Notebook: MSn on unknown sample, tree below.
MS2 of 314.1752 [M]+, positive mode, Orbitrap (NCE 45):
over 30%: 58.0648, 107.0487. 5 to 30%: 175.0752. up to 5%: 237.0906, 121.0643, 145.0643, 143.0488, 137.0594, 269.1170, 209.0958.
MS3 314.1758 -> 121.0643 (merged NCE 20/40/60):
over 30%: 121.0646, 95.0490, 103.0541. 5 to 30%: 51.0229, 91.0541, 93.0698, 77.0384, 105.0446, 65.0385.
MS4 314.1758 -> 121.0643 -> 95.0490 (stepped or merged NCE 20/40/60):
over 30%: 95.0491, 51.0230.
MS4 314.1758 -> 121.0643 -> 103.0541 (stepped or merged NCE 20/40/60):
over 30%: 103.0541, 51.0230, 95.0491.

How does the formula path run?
C19H24NO3+ -(C11H15NO2)-> C8H9O+ -(C2H2)-> C6H7O+
C19H24NO3+ -(C11H15NO2)-> C8H9O+ -(H2O)-> C8H7+
{"formula": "C19H24NO3+", "smiles": "COc1cc2c(cc1O)C(Cc1ccc(O)cc1)[N+](C)(C)CC2", "name": "Magnocurarine"}
